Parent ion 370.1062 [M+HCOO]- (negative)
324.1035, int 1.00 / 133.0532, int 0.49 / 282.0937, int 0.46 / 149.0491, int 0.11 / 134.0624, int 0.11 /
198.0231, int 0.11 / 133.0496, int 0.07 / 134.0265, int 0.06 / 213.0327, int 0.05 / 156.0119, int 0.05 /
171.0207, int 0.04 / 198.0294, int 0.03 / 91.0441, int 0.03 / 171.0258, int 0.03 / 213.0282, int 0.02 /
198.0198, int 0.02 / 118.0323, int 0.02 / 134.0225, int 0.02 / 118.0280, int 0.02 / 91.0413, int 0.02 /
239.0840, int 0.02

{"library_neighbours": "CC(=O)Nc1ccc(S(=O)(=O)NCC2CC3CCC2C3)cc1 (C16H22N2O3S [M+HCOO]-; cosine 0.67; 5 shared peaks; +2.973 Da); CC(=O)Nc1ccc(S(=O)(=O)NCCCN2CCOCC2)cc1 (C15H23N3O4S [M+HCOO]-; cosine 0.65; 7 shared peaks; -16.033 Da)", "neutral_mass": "325.1096", "formula": "C14H19N3O4S", "fragments": "324.1035 C14H18N3O4S-; 282.0937 C12H16N3O3S-; 213.0327 C8H9N2O3S-; 198.0231 C8H8NO3S-; 156.0119 C6H6NO2S-; 134.0624 C8H8NO-; 134.0265 C4H8NO2S-; 133.0532 C8H7NO-", "groups": "amide, sulfonamide, benzene ring, piperidine", "smiles": "c1(S(=O)(=O)N2CCC(C(N)=O)CC2)ccc(NC(C)=O)cc1", "instrument": "Bruker timsTOF Pro 2", "collision_energy": "20/40/60 eV combined"}
